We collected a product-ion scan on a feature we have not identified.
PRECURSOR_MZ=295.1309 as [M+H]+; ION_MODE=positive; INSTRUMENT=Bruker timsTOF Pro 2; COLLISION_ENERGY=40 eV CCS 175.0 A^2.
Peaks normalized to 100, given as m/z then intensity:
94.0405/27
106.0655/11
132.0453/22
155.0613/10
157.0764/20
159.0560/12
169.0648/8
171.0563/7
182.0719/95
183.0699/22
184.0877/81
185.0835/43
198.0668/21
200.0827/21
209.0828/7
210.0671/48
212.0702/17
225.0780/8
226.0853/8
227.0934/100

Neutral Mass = 294.1229
Fragments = 227.0934 C12H11N4O+; 210.0671 C12H8N3O+; 185.0835 C10H9N4+; 184.0877 C11H10N3+; 182.0719 C11H8N3+
Formula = C15H14N6O
Rdbe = 12
Name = 3-amino-N-{3-[(1H-imidazol-1-yl)methyl]phenyl}pyrazine-2-carboxamide
Smiles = Nc1nccnc1C(=O)Nc1cccc(Cn2ccnc2)c1
